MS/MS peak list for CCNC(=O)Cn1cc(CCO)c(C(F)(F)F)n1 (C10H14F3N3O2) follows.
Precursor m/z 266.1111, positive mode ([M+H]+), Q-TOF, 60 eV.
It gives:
   mass/charge            int     Annotation
--------------------------------------------
        78.034             35
        80.050             23
        92.037             31        C5H4N2+
        93.045            100        C5H5N2+
       101.020             50
       102.016             19
       105.045             95        C6H5N2+
       106.053             16
       108.025             39
       116.031             28
       123.036             36
       125.052             22
       128.031             43
       143.042             18
       153.046             15      C7H6FN2O+
       155.043             30
       161.032             17      C6H4F3N2+
       162.041             15      C6H5F3N2+
       163.047             18      C6H6F3N2+
       175.050             16
